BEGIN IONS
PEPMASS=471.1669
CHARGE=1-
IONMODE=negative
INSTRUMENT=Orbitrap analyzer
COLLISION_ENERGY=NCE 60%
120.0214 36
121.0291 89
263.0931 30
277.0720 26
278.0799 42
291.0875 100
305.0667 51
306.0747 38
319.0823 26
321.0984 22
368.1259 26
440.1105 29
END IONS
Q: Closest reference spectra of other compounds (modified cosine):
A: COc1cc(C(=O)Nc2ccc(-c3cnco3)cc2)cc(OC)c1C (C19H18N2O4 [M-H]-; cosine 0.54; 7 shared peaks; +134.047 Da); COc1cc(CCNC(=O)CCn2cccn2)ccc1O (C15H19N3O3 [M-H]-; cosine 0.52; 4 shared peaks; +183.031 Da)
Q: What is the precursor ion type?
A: [M-H]-
Q: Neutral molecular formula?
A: C26H24N4O5
Q: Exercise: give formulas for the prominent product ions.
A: 440.1105 C24H16N4O5-, 321.0984 C17H13N4O3-, 319.0823 C17H11N4O3-, 291.0875 C16H11N4O2-, 121.0291 C7H5O2-
Q: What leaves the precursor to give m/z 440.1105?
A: C2H7
Q: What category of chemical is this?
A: Benzene and substituted derivatives / Anilides
Q: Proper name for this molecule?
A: Lotamilast
Q: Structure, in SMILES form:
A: CNc1nc(-c2cccc(NC(=O)c3ccc(C(=O)OC)cc3)c2)c2cc(OC)c(OC)cc2n1
